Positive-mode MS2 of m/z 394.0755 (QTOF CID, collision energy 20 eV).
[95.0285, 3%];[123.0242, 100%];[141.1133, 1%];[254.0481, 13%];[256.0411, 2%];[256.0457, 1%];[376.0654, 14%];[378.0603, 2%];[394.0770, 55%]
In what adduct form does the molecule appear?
[M+H]+
Neutral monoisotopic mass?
393.0680
From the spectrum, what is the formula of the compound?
C21H13ClFN3O2
Fragment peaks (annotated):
376.0654 C21H12ClFN3O+; 254.0481 C14H9ClN3+; 123.0242 C7H4FO+
Which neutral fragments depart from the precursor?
H2O (water) to 376.0654
Unsaturation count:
16
Give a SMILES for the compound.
O=C(Nc1ccc(Cl)cc1-c1nc2ccccc2nc1O)c1ccccc1F
